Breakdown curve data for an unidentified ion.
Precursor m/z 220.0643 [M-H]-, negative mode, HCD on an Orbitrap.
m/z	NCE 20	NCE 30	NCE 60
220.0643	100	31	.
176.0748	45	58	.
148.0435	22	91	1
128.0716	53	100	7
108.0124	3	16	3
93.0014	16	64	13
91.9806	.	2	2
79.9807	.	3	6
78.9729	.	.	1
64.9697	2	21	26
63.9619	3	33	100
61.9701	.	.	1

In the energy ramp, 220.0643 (C8H14NO4S-) starts as the base peak and 63.9619 (O2S-) ends as it.
1. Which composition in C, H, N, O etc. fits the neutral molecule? C8H15NO4S
2. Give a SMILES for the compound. CCS(=O)(=O)N1CCC(C(=O)O)CC1
3. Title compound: 1-(ethylsulfonyl)piperidine-4-carboxylic acid
